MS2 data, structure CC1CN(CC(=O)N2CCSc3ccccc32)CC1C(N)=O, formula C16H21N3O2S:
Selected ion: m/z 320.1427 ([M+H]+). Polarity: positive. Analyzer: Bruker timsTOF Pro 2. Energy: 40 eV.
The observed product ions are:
-----
- (83.049 4) = C5H7O+
- (84.081 13) = C5H10N+
- (96.081 6) = C6H10N+
- (112.076 42) = C6H10NO+
- (124.076 13) = C7H10NO+
- (141.103 100) = C7H13N2O+
-----
